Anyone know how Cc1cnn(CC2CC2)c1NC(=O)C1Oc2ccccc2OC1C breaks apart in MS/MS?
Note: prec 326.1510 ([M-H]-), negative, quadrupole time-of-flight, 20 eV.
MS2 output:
326.151;1.00 254.129;0.06 242.130;0.03 218.129;0.19 175.040;0.03 150.103;0.10 149.060;0.05 149.024;0.32 121.030;0.17 109.029;0.04 108.021;0.05 93.034;0.03
